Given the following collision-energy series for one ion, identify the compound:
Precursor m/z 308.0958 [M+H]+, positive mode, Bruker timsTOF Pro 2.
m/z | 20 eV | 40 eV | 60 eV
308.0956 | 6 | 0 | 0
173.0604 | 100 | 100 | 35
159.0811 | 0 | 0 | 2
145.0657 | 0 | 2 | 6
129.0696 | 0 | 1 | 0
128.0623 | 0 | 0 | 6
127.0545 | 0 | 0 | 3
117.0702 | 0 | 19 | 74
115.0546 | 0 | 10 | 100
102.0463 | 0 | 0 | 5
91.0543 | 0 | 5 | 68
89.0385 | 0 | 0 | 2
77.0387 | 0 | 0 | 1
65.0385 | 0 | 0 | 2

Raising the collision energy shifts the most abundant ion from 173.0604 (C11H9O2+) to 115.0546 (C9H7+).
{"formula": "C15H17NO4S", "smiles": "Cc1ccc2c(C)c(C(=O)NC3CCS(=O)(=O)C3)oc2c1", "name": "N-(1,1-dioxo-1lambda6-thiolan-3-yl)-3,6-dimethyl-1-benzofuran-2-carboxamide"}
